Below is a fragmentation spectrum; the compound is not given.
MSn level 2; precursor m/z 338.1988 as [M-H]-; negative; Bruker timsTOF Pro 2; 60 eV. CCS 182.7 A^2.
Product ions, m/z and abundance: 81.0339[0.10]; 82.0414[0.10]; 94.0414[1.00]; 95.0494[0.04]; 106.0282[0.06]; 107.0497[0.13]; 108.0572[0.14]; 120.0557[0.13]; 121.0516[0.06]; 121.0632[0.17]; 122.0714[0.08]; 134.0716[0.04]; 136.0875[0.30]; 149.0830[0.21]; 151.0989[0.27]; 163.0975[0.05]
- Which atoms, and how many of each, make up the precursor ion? C19H24N5O-
- Assigned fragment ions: 151.0989 C7H11N4-, 149.0830 C7H9N4-, 136.0875 C7H10N3-, 120.0557 C6H6N3-, 108.0572 C5H6N3-, 107.0497 C7H7O-, 94.0414 C4H4N3-, 81.0339 C5H5O-
- Identify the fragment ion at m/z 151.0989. C7H11N4-
- m/z 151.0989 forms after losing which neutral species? C12H13NO
- Neutral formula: C19H25N5O
- Unsaturation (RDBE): 10
- Elucidated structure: O=C(c1ccccc1)N1CCC(CN2CCCC(c3nnc[nH]3)C2)C1
